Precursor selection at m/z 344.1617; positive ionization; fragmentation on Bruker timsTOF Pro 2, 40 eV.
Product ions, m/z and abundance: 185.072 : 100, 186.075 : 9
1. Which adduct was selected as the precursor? [M+H]+
2. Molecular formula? C18H21N3O4
3. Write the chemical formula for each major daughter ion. 185.072 C11H9N2O+
4. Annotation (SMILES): COCC1(C(=O)O)CCCN1C(=O)c1cnn(C)c1-c1ccccc1
5. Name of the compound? 2-(methoxymethyl)-1-(1-methyl-5-phenyl-1H-pyrazole-4-carbonyl)pyrrolidine-2-carboxylic acid
